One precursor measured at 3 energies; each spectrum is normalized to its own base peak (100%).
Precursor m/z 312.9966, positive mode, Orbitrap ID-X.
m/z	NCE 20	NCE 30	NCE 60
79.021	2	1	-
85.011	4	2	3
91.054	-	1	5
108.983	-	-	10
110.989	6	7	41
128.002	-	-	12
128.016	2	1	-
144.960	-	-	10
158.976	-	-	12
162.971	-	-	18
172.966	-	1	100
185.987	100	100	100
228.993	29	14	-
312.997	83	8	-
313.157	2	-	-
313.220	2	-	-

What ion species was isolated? [M+H]+
What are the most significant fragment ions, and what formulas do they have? 228.993 C9H7Cl2N2O+, 185.987 C8H6Cl2N+, 144.960 C6H3Cl2+, 110.989 C5H3OS+, 108.983 C6H2Cl+
From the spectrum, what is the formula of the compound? C13H10Cl2N2OS
Output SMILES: CC(=NNC(=O)c1cccs1)c1cc(Cl)ccc1Cl
